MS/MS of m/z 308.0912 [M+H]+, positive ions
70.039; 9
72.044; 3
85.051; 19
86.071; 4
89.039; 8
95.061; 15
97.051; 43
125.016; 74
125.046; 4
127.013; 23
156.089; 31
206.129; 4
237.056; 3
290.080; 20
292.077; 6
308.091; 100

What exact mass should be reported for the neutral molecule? 307.0836. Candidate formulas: C16H15F2NOS (-1.0 ppm), C13H14ClN5O2 (+1.0 ppm), C13H13F4NO3 (+2.5 ppm), C10H18Cl2F3N3 (+3.0 ppm); 58 CHNOPSFCl formulas within 10 ppm. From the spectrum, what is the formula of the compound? C13H14ClN5O2. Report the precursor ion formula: C13H15ClN5O2+. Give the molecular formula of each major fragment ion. 290.080 C13H13ClN5O+, 156.089 C5H10N5O+, 125.016 C7H6Cl+, 97.051 C3H5N4+, 85.051 C2H5N4+. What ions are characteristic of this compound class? 125.016 = chlorobenzyl. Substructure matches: amide, benzene ring, aryl chloride. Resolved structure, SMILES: CNC(=O)Cn1cnc(NC(=O)Cc2ccc(Cl)cc2)n1. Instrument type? Bruker timsTOF Pro 2. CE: 20/40/60 eV combined. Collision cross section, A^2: 175.9.
